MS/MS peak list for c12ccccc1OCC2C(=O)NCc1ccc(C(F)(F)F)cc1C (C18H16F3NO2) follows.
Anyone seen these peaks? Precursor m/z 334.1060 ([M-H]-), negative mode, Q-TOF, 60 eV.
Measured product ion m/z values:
m/z Intensität Zuordnung
91.055 0.04 C7H7-
93.035 0.13
117.034 0.22 C8H5O-
119.050 1.00 C8H7O-
133.029 0.08 C8H5O2-
Collision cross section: 177.5
